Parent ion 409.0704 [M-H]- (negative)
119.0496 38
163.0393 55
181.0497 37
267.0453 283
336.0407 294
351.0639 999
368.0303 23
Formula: C20H14F4O5
Rdbe: 12
Smiles: CCc1cc2c(=O)c(-c3ccc(F)cc3)c(C(F)(F)F)oc2cc1OCC(=O)O
Instrument: Orbitrap ID-X
Collision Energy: NCE 60%
